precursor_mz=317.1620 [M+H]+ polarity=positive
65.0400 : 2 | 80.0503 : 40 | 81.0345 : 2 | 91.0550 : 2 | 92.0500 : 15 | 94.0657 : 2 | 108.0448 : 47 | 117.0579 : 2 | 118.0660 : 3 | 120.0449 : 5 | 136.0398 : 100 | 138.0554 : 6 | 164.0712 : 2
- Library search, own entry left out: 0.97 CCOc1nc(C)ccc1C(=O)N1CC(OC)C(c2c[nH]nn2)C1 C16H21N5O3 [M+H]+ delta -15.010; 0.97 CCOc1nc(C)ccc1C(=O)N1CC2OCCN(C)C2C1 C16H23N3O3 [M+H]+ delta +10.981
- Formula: C16H20N4O3
- Which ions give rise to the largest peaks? 138.0554 C7H8NO2+; 136.0398 C7H6NO2+; 108.0448 C6H6NO+; 92.0500 C6H6N+; 80.0503 C5H6N+
- Unsaturation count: 9
- Does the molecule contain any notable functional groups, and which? amide, alcohol, pyridine, pyrazole
- Canonical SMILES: CCOc1nc(C)ccc1C(=O)NC1CC(O)C1n1cccn1
- MS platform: Bruker timsTOF Pro 2
- Collision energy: 60 eV
- CCS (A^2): 173.5
